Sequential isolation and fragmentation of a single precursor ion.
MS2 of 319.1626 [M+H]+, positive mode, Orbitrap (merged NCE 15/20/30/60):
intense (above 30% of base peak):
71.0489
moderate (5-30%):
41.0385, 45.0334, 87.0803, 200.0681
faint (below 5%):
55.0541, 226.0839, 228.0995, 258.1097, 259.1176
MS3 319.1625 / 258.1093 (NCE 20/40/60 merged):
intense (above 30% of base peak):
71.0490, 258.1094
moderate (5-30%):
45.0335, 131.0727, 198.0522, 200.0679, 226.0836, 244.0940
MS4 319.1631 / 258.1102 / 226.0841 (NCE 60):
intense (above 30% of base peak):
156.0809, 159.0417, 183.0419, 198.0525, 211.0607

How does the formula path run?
C15H22F3N2O2+, minus C2H7NO gives C13H15F3NO+, minus CH4O gives C12H11F3N+
Q: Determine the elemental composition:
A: C15H21F3N2O2
Q: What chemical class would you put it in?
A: Trifluoromethylbenzenes
Q: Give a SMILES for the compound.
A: N(OCCN)=C(CCCCOC)c1ccc(C(F)(F)F)cc1
Q: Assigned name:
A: fluvoxamine
